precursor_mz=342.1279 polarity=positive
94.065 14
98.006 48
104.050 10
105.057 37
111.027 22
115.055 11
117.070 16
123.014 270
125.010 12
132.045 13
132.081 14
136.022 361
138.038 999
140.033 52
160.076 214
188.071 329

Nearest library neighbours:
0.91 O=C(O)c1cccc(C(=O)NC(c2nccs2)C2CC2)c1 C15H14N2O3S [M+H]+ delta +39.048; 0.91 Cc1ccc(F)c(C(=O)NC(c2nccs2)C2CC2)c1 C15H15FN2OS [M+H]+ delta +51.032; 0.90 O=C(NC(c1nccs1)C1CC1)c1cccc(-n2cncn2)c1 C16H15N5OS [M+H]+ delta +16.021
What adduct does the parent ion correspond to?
[M+H]+
Neutral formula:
C18H19N3O2S
Interpreted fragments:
188.071 C11H10NO2+, 138.038 C7H8NS+, 136.022 C7H6NS+
Structure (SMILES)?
O=C(NC(c1nccs1)C1CC1)c1cccc(N2CCCC2=O)c1
Putative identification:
N-[cyclopropyl(1,3-thiazol-2-yl)methyl]-3-(2-oxopyrrolidin-1-yl)benzamide
MS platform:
Bruker timsTOF Pro 2
CE:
40 eV
CCS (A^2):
182.2
